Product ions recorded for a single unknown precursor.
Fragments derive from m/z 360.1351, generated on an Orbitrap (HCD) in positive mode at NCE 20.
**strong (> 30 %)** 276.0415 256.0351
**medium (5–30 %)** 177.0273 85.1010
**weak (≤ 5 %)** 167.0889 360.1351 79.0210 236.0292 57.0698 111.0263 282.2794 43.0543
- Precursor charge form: [M+H]+
- Neutral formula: C16H20F3N3OS
- What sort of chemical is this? Azoles / Pyrazoles
- Propose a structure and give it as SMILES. CC(C)CC(C)c1sccc1NC(=O)c1cn(C)nc1C(F)(F)F
- Name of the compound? Penthiopyrad
